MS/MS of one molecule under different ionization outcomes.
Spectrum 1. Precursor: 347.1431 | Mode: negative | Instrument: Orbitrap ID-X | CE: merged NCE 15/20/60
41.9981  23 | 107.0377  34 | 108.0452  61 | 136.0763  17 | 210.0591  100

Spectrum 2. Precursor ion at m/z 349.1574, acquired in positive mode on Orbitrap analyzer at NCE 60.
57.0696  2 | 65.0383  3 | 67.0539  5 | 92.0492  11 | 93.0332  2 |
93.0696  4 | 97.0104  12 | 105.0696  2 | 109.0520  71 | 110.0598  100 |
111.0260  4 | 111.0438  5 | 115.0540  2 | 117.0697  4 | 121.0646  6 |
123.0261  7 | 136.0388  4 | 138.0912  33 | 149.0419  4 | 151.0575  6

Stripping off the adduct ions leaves 348.1504 from 347.1431 as [M-H]-; 348.1501 from 349.1574 as [M+H]+.
Assigned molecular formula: C18H24N2O3S
Major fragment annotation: from the [M+H]+ precursor, 138.0912 C8H12NO+; 110.0598 C6H8NO+; 109.0520 C6H7NO+; 97.0104 C5H5S+; 92.0492 C6H6N+
Connectivity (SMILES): CCOc1ccccc1NC(=O)NCCC(CCO)c1cccs1
